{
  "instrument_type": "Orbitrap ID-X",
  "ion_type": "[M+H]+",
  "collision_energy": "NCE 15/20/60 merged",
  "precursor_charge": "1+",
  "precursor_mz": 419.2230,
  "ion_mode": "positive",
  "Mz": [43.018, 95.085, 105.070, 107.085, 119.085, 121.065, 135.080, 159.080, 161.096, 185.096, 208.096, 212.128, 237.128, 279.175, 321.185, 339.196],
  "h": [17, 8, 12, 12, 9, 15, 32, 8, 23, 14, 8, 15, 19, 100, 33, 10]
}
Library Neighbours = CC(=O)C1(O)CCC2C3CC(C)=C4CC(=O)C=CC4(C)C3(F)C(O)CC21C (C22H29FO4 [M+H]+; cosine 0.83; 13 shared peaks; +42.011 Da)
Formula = C24H31FO5
